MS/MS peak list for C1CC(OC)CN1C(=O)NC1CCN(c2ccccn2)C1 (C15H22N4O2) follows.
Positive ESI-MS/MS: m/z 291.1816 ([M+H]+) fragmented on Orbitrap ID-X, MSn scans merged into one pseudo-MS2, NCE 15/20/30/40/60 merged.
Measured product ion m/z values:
<ms2>
<Peak mz="70.0650" intensity="4" ion="C4H8N+"/>
<Peak mz="78.0338" intensity="6" ion="C5H4N+"/>
<Peak mz="96.0444" intensity="37" ion="C5H6NO+"/>
<Peak mz="100.0391" intensity="5" ion="C4H6NO2+"/>
<Peak mz="107.0604" intensity="5" ion="C6H7N2+"/>
<Peak mz="119.0604" intensity="7" ion="C7H7N2+"/>
<Peak mz="131.0603" intensity="12" ion="C8H7N2+"/>
<Peak mz="132.0682" intensity="13" ion="C8H8N2+"/>
<Peak mz="145.0760" intensity="10" ion="C9H9N2+"/>
<Peak mz="147.0916" intensity="37" ion="C9H11N2+"/>
<Peak mz="190.0975" intensity="100" ion="C10H12N3O+"/>
<Peak mz="291.1821" intensity="10" ion="C15H23N4O2+"/>
</ms2>
